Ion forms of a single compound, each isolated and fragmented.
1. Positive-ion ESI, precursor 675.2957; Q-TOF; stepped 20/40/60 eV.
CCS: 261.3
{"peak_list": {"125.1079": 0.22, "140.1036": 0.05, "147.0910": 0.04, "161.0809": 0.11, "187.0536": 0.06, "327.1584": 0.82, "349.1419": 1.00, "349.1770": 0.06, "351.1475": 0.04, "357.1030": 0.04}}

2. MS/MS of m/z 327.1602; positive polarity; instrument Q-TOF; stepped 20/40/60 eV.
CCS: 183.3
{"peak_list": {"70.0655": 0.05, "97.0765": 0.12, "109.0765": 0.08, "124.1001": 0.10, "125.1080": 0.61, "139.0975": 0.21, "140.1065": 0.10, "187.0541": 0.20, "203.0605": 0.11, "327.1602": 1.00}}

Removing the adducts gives 326.1532 from 675.2957 as [2M+Na]+; 326.1529 from 327.1602 as [M+H]+.
formula: C13H22N6O2S
fragments: from the [M+H]+ precursor, 203.0605 C6H11N4O2S+, 187.0541 C7H11N2O2S+, 139.0975 C6H11N4+, 125.1080 C7H13N2+, 97.0765 C5H9N2+
smiles: CCn1nc(C)c(S(=O)(=O)Nc2nc(C(C)C)nn2C)c1C
